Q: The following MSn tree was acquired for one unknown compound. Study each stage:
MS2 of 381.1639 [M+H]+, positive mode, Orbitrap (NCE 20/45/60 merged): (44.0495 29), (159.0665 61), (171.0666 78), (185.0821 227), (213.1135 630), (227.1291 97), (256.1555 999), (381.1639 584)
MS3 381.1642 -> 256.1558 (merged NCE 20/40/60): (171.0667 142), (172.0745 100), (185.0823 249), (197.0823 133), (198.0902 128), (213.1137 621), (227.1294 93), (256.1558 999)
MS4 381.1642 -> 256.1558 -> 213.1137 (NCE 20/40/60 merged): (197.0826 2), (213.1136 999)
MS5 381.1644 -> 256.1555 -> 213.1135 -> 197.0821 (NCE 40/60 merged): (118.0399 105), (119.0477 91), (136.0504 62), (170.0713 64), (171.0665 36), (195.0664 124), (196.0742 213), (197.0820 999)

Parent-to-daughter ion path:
C17H20F3N6O+ -(C3H2F3NO)-> C14H18N5+ -(C2H5N)-> C12H13N4+ -(CH4)-> C11H9N4+
Question: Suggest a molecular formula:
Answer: C17H19F3N6O
Question: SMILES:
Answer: CCC1CN(C(=O)NCC(F)(F)F)CC1c1cnc2cnc3[nH]ccc3n12
Question: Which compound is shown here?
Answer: Upadacitinib
